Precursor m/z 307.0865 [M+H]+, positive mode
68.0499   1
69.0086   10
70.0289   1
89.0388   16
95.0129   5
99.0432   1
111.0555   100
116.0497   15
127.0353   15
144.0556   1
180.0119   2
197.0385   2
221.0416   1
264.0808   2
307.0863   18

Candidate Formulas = C13H14N4O3S (+1.8 ppm), C11H16FN2O5P (+3.7 ppm), C8H15ClN8OS (+4.6 ppm), C12H18O7S (+6.2 ppm), C16H16FO3P (-9.4 ppm); 65 CHNOPSFCl formulas within 10 ppm
Formula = C13H14N4O3S
Fragments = 116.0497 C8H6N+, 111.0555 C5H7N2O+, 89.0388 C7H5+, 69.0086 C2HN2O+
Smiles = CCCc1nnc(NS(=O)(=O)c2cccc(C)c2C#N)o1
Instrument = Bruker timsTOF Pro 2
Collision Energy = 20/40/60 eV combined
Ccs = 166.1
